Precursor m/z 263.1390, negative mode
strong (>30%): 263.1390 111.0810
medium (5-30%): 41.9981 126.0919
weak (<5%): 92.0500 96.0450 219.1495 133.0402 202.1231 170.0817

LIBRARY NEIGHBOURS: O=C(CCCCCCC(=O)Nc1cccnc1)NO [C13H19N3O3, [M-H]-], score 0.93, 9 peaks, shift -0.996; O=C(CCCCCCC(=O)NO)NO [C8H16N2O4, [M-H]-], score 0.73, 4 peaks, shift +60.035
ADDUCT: [M-H]-
NEUTRAL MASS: 264.1474
FORMULA: C14H20N2O3
DIAGNOSTIC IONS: 41.9981 = cyanate
CLASS: Benzenoids / Benzene and substituted derivatives
SMILES: O=C(CCCCCCC(=O)Nc1ccccc1)NO
NAME: Vorinostat
REPORTED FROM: Humicola fuscoatra
INSTRUMENT: Orbitrap ID-X
COLLISION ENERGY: NCE 20%
